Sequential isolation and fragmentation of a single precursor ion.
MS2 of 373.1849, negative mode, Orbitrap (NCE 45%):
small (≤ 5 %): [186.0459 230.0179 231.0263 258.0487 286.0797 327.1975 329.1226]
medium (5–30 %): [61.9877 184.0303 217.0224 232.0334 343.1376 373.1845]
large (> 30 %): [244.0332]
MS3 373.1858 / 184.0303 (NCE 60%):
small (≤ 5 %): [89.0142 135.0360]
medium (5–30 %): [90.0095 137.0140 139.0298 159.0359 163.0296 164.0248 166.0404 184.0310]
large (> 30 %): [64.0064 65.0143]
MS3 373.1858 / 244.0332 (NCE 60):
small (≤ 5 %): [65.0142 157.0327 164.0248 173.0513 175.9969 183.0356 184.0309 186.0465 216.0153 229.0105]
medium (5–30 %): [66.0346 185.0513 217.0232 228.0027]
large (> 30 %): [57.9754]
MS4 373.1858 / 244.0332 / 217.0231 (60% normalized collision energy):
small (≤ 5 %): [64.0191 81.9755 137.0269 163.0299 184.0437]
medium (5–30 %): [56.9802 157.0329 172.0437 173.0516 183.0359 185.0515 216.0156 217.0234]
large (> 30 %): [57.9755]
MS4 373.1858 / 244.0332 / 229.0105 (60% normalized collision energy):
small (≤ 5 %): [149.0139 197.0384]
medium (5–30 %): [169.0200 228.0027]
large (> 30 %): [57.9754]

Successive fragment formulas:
C20H26FN4S-, minus C10H23NS gives C10H3FN3-
Determine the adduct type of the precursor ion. [M-H]-. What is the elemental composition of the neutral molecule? C20H27FN4S. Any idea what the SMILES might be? CCN(CC)CCCC(C)Nc1c(C#N)c(SC)nc2ccc(F)cc12.
